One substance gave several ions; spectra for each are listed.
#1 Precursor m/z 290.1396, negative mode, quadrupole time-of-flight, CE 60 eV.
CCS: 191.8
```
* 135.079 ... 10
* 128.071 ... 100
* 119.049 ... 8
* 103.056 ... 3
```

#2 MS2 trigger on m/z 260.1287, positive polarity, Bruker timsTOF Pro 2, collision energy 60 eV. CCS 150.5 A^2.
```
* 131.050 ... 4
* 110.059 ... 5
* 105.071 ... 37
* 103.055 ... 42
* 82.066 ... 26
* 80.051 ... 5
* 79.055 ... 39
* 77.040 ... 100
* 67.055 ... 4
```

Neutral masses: 291.1469 from 290.1396 as [M-H]-; 291.1476 from 260.1287 as [M+H-CH3OH]+.
{"formula": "C16H21NO4", "fragments": "from the [M+H-CH3OH]+ precursor, 105.071 C8H9+, 103.055 C8H7+, 82.066 C5H8N+, 79.055 C6H7+, 77.040 C6H5+", "smiles": "COCc1cccc(CC(=O)N2CCCC2CC(=O)O)c1", "name": "2-(1-{2-[3-(methoxymethyl)phenyl]acetyl}pyrrolidin-2-yl)acetic acid"}
